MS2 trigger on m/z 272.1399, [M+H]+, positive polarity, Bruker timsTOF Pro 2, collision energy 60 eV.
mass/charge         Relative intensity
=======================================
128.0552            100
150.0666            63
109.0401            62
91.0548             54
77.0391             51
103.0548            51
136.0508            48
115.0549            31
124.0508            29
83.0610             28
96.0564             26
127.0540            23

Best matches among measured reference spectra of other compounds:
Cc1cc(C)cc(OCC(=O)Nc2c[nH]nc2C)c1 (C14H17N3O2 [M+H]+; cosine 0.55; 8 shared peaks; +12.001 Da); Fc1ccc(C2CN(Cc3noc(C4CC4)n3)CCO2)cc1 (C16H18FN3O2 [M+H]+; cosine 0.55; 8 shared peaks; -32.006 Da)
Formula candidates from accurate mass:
C7H19ClFN7O (+1.0 ppm), C10H20F3N3S (-1.4 ppm), C15H17N3O2 (+2.0 ppm), C7H22ClN7S (-7.3 ppm), C11H23ClFNO3 (-8.9 ppm); 18 CHNOPSFCl formulas within 10 ppm
What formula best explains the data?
C15H17N3O2
Product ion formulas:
150.0666 C7H8N3O+, 109.0401 C5H5N2O+, 103.0548 C8H7+, 91.0548 C7H7+, 77.0391 C6H5+
How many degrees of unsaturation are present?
9
Identify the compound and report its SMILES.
COc1ccnc(N2CCOC(c3ccccc3)C2)n1
